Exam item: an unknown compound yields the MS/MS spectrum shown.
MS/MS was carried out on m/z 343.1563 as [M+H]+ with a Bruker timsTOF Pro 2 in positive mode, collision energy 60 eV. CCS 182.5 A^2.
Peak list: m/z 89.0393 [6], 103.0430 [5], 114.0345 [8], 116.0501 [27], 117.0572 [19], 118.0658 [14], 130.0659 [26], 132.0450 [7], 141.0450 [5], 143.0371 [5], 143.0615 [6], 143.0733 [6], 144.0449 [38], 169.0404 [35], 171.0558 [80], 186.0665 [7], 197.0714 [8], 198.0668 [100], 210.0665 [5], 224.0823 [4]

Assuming [M+H]+, subtracting the adduct gives 343.1563 - 1.0073 = 342.1490 Da for the neutral.
Accurate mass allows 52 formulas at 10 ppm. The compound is C21H18N4O (+2.8 ppm, 15 rings plus double bonds).
Formulas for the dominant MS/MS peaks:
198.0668 C11H8N3O+, loss of C10H11N
171.0558 C10H7N2O+, loss of C11H12N2
169.0404 C10H5N2O+, loss of C11H14N2
130.0659 C9H8N+, loss of C12H11N3O
116.0501 C8H6N+, loss of C13H13N3O
With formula C21H18N4O, the structure that explains the spectrum is c1(C2N(c3ncnc4c3oc3ccccc34)CC23CCC3)cccnc1.
